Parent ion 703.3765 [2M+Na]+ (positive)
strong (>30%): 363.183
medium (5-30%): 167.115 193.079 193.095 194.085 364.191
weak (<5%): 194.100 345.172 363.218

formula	C16H28N4O2S
rdbe	5
smiles	O=C(NCc1csc(C(C)(C)C)n1)NC(C)C(=O)NC(C)(C)C
instrument	Bruker timsTOF Pro 2
collision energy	60 eV
ccs	267.6
